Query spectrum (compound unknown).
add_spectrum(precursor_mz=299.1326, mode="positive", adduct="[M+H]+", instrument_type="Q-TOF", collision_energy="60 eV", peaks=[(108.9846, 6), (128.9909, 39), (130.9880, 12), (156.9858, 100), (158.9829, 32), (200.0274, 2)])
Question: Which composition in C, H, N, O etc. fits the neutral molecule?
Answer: C15H20ClFN2O
Question: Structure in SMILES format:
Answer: CC1CCN(CCNC(=O)c2ccc(Cl)cc2F)CC1
Question: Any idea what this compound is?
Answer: 4-chloro-2-fluoro-N-[2-(4-methylpiperidin-1-yl)ethyl]benzamide
